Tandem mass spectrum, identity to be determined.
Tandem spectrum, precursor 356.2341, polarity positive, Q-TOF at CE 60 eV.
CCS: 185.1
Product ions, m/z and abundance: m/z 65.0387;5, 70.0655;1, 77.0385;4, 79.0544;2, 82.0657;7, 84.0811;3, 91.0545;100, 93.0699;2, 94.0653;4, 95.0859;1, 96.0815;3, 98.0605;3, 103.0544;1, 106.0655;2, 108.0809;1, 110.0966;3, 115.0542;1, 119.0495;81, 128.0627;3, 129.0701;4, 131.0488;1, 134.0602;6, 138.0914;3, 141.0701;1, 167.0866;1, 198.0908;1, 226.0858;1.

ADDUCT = [M+H]+
FORMULA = C21H29N3O2
SMILES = O=C1CCC(NCc2cccc(C(=O)N3CCCCC3)c2)C2(CCC2)N1
